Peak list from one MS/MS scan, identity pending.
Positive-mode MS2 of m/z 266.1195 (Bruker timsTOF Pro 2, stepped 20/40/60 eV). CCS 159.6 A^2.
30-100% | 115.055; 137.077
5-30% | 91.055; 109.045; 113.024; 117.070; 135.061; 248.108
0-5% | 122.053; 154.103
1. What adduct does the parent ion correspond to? [M+H]+
2. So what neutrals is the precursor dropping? H2O (water) to 248.108
3. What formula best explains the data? C14H16FNO3
4. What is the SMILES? Cc1cc(F)ccc1CCNC(=O)C1CC1C(=O)O
